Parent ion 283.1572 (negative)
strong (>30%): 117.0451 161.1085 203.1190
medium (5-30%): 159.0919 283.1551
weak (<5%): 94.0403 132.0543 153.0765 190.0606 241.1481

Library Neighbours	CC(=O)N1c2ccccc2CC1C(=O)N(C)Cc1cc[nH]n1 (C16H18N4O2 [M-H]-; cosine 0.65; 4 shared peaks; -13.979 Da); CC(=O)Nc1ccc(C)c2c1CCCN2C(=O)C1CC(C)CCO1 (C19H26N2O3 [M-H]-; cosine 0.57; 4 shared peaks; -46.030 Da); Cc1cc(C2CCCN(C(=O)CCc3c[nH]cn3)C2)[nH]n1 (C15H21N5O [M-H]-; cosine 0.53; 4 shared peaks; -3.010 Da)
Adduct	[M-H]-
Formula	C16H20N4O
Rdbe	9
Smiles	C1C(C)CN(Cc2cc[nH]n2)c2ccccc2N1C(C)=O
Instrument	Bruker timsTOF Pro 2
Collision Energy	20/40/60 eV combined
Ccs	170.9
